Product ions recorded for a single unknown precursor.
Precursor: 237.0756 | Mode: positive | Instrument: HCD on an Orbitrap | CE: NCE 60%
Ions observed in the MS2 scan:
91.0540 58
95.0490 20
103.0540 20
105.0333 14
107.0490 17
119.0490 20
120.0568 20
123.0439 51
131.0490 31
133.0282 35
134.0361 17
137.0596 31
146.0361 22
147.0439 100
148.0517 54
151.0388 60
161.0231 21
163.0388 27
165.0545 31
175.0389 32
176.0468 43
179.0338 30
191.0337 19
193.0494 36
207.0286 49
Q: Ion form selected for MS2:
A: [M+H]+
Q: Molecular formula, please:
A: C12H12O5
Q: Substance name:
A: Dimethylfraxetin
Q: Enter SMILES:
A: COc1cc2ccc(=O)oc2c(OC)c1OC
